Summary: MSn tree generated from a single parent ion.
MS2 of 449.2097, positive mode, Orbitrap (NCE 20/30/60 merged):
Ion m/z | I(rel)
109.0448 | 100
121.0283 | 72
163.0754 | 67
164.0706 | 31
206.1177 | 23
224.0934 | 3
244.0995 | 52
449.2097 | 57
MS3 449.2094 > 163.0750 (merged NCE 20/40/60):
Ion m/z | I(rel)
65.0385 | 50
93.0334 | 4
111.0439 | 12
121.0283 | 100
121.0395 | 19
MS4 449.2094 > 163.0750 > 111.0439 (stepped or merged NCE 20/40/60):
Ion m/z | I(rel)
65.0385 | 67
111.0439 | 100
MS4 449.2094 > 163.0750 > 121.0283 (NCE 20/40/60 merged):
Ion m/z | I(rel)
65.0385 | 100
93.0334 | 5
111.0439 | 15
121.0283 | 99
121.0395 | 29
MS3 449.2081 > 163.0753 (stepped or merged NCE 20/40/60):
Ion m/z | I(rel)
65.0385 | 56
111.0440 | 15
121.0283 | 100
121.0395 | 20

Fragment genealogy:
C24H26FN6O2+ -(C14H15FN6)-> C10H11O2+ -(C4H4)-> C6H7O2+
C24H26FN6O2+ -(C14H15FN6)-> C10H11O2+ -(C3H6)-> C7H5O2+
Precursor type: [M+H]+
Neutral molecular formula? C24H25FN6O2
Proposed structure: CC(C)Oc1ccc(C(=O)NCCn2ncc3c(NCc4ccc(F)cc4)ncnc32)cc1
